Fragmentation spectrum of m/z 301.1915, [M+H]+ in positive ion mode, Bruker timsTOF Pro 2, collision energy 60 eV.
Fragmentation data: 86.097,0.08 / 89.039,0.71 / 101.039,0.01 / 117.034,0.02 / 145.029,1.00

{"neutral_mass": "300.1838", "fragments": "145.029 C9H5O2+, 89.039 C7H5+, 86.097 C5H12N+", "formula": "C18H24N2O2", "groups": "amide, tertiary amine, benzene ring, piperidine, furan", "smiles": "CC(C)(CNC(=O)c1cc2ccccc2o1)N1CCCCC1"}
